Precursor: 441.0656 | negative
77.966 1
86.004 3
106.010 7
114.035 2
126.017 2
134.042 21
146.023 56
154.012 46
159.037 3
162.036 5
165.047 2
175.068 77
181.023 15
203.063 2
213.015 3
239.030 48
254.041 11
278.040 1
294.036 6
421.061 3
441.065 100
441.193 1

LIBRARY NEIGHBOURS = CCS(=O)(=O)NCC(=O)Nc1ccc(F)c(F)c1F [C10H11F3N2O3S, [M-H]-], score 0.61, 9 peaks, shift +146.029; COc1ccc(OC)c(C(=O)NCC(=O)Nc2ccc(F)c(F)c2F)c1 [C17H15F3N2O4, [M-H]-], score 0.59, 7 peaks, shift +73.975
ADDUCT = [M-H]-
CANDIDATE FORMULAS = C15H24ClN2O7PS (-0.4 ppm), C14H18Cl2F2N6O4 (-1.3 ppm), C18H14F4N4O3S (+1.4 ppm), C16H11FN10O3S (+1.9 ppm); 360 CHNOPSFCl formulas within 10 ppm
FORMULA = C18H14F4N4O3S
PRECURSOR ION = C18H13F4N4O3S-
GROUPS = amide; sulfonamide; benzene ring; pyrazole; aryl fluoride
SMILES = Cc1c(S(=O)(=O)NCC(=O)Nc2ccc(F)c(F)c2F)cnn1-c1ccc(F)cc1
INSTRUMENT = Bruker timsTOF Pro 2
COLLISION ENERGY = stepped 20/40/60 eV
CCS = 188.3
